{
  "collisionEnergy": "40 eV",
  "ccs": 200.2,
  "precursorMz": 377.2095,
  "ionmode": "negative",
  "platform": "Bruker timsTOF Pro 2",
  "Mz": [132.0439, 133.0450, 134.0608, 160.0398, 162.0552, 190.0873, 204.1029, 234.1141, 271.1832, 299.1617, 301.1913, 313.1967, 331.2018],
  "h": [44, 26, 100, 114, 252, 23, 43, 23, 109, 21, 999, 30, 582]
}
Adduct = [M+HCOO]-
Formula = C19H28N2O3
Smiles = O=C(NCc1cccc(CO)c1)C1CCOC1CC1CCNCC1
Name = (2R,3R)-N-{[3-(hydroxymethyl)phenyl]methyl}-2-[(piperidin-4-yl)methyl]oxolane-3-carboxamide
